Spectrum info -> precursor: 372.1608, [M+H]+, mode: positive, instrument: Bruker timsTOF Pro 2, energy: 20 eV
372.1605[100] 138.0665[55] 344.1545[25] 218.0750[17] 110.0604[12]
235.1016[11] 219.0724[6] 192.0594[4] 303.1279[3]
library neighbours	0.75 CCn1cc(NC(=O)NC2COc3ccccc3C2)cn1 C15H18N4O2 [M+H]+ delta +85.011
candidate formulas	C17H27ClN3O2P (+1.6 ppm), C17H21N7OS (+1.9 ppm), C14H25N7OS2 (-7.2 ppm), C9H19F6N7O2 (+8.3 ppm); 74 CHNOPSFCl formulas within 10 ppm
formula	C17H21N7OS
smiles	Cc1cc2c(N3CCN(C(=O)CCc4cn(C)nn4)CC3)ncnc2s1
